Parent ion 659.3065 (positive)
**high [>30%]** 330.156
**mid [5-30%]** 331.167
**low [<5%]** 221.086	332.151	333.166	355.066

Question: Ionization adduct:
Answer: [2M+H]+
Question: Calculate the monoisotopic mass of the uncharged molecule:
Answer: 329.1488
Question: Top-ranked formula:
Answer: C16H19N5O3
Question: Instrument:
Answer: Bruker timsTOF Pro 2
Question: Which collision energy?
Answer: 20 eV
Question: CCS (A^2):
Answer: 237.4
